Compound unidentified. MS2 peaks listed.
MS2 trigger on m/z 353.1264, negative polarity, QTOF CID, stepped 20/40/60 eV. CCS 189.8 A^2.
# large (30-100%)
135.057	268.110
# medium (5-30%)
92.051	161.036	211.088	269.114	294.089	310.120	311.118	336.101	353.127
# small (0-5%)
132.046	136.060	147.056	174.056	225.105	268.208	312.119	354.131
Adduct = [M-H]-
Formula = C18H18N4O4
Smiles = CC(=O)N(CC(=O)Nc1cccc(C(=O)NC(N)=O)c1)c1ccccc1
